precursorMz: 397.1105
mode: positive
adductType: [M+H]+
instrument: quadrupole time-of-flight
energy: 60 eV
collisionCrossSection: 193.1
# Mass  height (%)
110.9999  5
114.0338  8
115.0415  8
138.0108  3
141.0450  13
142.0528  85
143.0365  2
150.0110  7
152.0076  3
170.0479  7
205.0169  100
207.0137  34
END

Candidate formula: C17H21ClN4O3S
Propose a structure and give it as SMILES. CS(=O)(=O)NCC1CCN(C(=O)c2ccn(-c3ccccc3Cl)n2)CC1
